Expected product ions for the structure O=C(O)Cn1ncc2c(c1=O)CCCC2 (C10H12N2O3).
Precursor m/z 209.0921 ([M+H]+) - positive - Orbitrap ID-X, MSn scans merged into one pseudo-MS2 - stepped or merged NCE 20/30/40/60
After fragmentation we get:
79.054=136
106.065=187
134.060=132
135.092=247
151.087=491
163.087=1000
191.081=227
209.092=196
